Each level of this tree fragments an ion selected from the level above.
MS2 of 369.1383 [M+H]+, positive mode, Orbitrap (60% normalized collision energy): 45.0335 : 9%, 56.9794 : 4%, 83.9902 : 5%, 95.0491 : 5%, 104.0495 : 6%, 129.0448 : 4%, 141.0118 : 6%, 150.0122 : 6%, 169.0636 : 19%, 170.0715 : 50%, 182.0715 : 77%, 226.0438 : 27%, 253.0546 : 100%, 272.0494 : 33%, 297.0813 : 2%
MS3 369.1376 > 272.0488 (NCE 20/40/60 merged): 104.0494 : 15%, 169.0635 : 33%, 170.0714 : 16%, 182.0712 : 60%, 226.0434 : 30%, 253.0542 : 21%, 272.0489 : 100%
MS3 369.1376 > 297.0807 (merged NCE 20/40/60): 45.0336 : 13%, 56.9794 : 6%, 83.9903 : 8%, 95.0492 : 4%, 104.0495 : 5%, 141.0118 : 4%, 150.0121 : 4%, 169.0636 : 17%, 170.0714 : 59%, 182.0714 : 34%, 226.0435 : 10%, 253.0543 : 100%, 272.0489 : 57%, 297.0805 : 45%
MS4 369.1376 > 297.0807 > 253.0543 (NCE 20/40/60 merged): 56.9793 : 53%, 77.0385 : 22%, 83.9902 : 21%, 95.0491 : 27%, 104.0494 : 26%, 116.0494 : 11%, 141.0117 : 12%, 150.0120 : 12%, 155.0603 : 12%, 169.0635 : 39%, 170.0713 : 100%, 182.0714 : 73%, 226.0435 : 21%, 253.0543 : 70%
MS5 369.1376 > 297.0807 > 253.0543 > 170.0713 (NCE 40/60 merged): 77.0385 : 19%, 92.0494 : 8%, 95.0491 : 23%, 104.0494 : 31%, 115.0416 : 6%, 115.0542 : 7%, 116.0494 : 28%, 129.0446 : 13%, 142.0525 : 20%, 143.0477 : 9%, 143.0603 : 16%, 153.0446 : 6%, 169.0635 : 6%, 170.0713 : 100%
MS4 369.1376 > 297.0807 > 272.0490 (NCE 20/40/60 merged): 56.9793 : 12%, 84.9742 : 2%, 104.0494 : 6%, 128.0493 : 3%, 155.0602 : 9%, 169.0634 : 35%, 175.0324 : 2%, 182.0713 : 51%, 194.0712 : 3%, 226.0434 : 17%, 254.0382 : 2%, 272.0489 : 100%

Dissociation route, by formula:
C19H21N4O2S+ -(C6H11N)-> C13H10N3O2S+
C19H21N4O2S+ -(C4H8O)-> C15H13N4OS+ -(C2H4O)-> C13H9N4S+
- Top-ranked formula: C19H20N4O2S
- What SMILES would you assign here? CC1(C)COCCN1C(=O)c1csc(-c2cnn(-c3ccccc3)c2)n1
